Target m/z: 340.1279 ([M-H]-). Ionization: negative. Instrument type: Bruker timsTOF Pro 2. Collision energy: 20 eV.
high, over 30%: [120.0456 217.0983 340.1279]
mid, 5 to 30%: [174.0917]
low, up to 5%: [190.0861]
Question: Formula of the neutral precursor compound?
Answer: C16H18F3N3O2
Question: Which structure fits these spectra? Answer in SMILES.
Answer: CC(C)C(NC(=O)c1ccccc1)c1nc(CCC(F)(F)F)no1
